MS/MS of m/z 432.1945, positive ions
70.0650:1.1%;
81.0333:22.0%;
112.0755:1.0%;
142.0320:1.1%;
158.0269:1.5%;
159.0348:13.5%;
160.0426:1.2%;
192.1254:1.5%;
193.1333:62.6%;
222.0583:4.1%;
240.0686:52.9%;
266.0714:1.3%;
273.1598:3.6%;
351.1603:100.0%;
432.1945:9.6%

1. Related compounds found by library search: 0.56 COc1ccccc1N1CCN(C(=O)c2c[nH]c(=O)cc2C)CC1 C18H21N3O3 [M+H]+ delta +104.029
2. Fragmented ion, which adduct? [M+H]+
3. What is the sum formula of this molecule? C22H29N3O4S
4. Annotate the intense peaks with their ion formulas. 273.1598 C16H21N2O2+, 240.0686 C11H14NO3S+, 222.0583 C11H12NO2S+, 193.1333 C11H17N2O+, 159.0348 C6H9NO2S+, 81.0333 C5H5O+
5. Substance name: lafutidine
6. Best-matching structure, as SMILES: O=C(C[S+]([O-])Cc1ccco1)NCC=CCOc1cc(CN2CCCCC2)ccn1
7. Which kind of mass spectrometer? Orbitrap ID-X
8. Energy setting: NCE 20
